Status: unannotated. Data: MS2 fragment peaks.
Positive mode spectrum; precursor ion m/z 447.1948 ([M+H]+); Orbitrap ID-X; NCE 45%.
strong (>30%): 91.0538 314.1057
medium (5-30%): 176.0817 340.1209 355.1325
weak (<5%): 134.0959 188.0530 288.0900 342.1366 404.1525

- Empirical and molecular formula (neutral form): C26H27ClN4O
- Predicted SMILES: Cc1nc(N2CCN(Cc3ccccc3)CC2)nc2c1C(=O)CC(c1ccc(Cl)cc1)C2
